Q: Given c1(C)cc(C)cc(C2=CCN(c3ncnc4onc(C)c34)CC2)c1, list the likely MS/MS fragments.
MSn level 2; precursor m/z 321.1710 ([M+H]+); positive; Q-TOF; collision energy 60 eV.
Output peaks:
BIG PEAKS, above 30% of base peak:
107.024
MID-SIZE PEAKS, 5-30%:
79.029 81.045 82.030 93.045 109.040 115.055 [C9H7+] 128.063 [C10H8+] 136.051 [C6H6N3O+] 141.070 [C11H9+] 143.086 [C11H11+] 152.063 [C12H8+] 153.070 [C12H9+] 154.076 [C12H10+] 155.086 [C12H11+] 156.093 [C12H12+] 163.062 [C7H7N4O+] 169.099 184.113 [C13H14N+] 219.093
